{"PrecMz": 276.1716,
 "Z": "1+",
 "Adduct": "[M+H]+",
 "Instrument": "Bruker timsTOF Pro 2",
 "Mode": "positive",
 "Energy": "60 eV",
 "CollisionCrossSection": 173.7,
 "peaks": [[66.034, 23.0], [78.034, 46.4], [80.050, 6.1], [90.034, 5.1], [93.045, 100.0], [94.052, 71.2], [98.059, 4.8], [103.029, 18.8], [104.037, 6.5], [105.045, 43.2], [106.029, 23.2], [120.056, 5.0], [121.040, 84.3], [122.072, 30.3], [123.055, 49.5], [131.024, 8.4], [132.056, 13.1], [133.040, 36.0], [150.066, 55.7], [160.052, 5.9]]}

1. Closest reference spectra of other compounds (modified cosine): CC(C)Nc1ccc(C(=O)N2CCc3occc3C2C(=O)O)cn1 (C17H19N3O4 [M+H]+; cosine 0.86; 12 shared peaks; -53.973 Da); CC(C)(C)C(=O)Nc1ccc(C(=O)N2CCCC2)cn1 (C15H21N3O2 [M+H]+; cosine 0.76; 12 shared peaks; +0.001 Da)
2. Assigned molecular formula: C15H21N3O2
3. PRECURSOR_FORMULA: C15H22N3O2+
4. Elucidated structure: CC1CN(C(=O)c2ccc(NC(=O)C(C)(C)C)nc2)C1
